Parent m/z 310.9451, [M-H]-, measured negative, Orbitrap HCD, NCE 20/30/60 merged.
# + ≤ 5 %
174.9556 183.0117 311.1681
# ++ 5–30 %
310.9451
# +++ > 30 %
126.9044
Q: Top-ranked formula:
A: C8H10ClIN2O
Q: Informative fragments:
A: 126.9044 = iodide
Q: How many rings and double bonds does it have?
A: 4
Q: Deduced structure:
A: C(O)C(C)Nc1cc(I)c(Cl)cn1
